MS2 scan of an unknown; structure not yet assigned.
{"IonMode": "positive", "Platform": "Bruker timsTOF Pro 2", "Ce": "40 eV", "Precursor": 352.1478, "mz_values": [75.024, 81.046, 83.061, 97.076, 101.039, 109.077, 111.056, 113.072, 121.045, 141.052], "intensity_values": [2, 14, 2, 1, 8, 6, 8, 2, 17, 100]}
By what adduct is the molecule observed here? [M+H]+
Neutral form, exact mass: 351.1394
What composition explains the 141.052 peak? C8H7F2+
Neutral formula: C17H19F2N3O3
What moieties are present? amide, benzene ring, aryl fluoride
Compound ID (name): 2-(2,6-difluorophenyl)-1-{3-[(3-ethyl-1,2,4-oxadiazol-5-yl)methoxy]azetidin-1-yl}propan-1-one
Write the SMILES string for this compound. CCc1noc(COC2CN(C(=O)C(C)c3c(F)cccc3F)C2)n1
